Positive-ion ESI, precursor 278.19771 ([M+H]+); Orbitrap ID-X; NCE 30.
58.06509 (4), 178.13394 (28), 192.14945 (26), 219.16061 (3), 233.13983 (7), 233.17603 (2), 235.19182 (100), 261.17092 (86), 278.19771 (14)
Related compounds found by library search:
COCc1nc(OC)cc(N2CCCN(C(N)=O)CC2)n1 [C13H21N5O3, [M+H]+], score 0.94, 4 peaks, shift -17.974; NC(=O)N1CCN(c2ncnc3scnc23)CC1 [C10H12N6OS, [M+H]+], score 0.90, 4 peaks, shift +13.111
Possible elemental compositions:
C14H23N5O (+0.6 ppm), C14H31NS2 (+2.3 ppm), C11H24FN5O2 (-3.5 ppm)
Anyone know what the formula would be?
C14H23N5O
What's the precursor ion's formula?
C14H24N5O+
Fragmentation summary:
261.17092 C14H21N4O+; 235.19182 C13H23N4+; 233.13983 C12H17N4O+; 192.14945 C11H18N3+; 178.13394 C10H16N3+; 58.06509 C3H8N+
rdbe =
6
List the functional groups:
urea; pyrimidine
Structure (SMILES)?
CC(C)(C)c1ccnc(N2CCCN(C(N)=O)CC2)n1
